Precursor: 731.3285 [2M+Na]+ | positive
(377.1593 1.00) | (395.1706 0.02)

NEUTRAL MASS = 354.1692
FORMULA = C19H22N4O3
FRAGMENTS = 377.1593 C19H22N4NaO3+
INSTRUMENT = Bruker timsTOF Pro 2
COLLISION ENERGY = 20 eV
CCS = 270.5
